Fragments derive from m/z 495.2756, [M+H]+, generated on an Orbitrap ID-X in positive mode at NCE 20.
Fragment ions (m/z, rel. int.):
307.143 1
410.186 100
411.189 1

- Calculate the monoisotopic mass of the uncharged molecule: 494.2682
- Give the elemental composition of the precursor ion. C31H35N4O2+
- Give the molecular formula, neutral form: C31H34N4O2
- Predicted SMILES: CCN(C)C(=O)c1ccc2c(C(=Nc3ccc(CN4CCCCC4)cc3)c3ccccc3)c(O)[nH]c2c1
